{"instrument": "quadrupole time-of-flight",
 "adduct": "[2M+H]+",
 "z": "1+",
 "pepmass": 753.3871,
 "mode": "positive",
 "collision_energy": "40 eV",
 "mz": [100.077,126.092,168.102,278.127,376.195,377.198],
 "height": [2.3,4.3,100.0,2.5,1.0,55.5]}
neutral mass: 376.1899
formula: C22H24N4O2
precursor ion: C44H49N8O4+
rdbe: 13
smiles: CC(CC(=O)Nc1ccccc1-c1nc2ccccc2[nH]1)N1CCCCC1=O
